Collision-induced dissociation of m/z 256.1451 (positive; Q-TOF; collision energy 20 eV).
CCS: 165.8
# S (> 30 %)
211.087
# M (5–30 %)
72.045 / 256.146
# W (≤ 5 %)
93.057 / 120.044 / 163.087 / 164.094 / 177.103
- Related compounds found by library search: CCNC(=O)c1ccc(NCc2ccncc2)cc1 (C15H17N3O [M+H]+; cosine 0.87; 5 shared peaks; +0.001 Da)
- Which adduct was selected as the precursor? [M+H]+
- Formula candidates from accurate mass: C12H18FN3O2 (-1.9 ppm), C15H17N3O (+2.6 ppm), C14H22ClNO (-4.6 ppm), C10H23FNO3P (-8.4 ppm); 11 CHNOPSFCl formulas within 10 ppm
- Neutral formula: C15H17N3O
- Does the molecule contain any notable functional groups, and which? amide, aniline nitrogen, benzene ring, pyridine
- Candidate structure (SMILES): CN(C)C(=O)c1ccc(NCc2ccncc2)cc1
